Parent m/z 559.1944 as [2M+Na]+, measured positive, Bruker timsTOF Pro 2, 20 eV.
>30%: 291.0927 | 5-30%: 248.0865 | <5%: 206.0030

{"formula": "C13H14F2N2O2"}
